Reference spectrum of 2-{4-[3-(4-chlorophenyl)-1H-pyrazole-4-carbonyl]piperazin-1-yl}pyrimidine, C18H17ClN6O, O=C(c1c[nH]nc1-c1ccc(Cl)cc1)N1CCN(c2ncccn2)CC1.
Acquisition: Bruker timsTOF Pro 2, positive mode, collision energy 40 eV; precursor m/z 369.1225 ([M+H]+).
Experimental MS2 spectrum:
122.072 72
148.088 3
150.011 3
165.114 45
178.006 11
205.017 100
Ion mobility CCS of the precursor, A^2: 178.2
